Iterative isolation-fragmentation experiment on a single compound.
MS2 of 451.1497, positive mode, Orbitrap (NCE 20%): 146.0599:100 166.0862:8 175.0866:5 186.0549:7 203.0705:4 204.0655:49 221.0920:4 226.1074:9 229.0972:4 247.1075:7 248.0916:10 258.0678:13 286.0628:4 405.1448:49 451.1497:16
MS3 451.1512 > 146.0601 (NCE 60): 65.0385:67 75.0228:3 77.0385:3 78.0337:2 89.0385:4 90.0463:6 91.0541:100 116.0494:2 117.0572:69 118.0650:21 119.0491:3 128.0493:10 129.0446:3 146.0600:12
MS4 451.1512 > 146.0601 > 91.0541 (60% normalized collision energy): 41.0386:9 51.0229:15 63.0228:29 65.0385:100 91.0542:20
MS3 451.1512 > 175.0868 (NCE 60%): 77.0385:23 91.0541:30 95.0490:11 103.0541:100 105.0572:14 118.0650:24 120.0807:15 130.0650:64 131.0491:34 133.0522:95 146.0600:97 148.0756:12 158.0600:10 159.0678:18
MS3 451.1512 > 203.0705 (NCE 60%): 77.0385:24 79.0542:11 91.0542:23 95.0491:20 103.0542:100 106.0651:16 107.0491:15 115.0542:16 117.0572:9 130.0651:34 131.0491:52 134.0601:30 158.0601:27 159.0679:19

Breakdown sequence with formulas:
C24H23N2O7+ -(C15H15NO6)-> C9H8NO+ -(C2HNO)-> C7H7+
C24H23N2O7+ -(C14H12O6)-> C10H11N2O+
C24H23N2O7+ -(C12H12N2O4)-> C12H11O3+
adduct	[M+H]+
formula	C24H22N2O7
name	5-hydroxy-N-{2-[(4-methyl-2-oxo-2H-chromen-7-yl)oxy]propanoyl}tryptophan
smiles	Cc1cc(=O)oc2cc(OC(C)C(=O)NC(Cc3c[nH]c4ccc(O)cc34)C(=O)O)ccc12
